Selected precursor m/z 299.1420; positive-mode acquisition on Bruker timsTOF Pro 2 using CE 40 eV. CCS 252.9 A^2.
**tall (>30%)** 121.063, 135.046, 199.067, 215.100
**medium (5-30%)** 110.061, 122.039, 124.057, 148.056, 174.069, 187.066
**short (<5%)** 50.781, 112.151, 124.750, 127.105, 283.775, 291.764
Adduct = [M+H]+
Formula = C15H15FN6
Rdbe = 11
Smiles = Cc1nnnn1Cc1nn(-c2ccc(F)cc2)c2c1CCC2
